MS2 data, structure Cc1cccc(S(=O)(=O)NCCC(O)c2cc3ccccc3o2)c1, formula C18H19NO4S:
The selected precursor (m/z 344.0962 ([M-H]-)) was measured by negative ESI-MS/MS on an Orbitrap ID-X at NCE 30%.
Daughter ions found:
mz:41.0028 int:5 = C2HO-
mz:43.0184 int:5 = C2H3O-
mz:117.0339 int:23 = C8H5O-
mz:133.0652 int:8 = C9H9O-
mz:155.0164 int:16 = C7H7O2S-
mz:161.0599 int:100 = C10H9O2-
mz:170.0273 int:72 = C7H8NO2S-
mz:173.0599 int:8 = C11H9O2-
mz:184.0428 int:3 = C8H10NO2S-
mz:226.0534 int:88 = C10H12NO3S-
mz:344.0952 int:16 = C18H18NO4S-
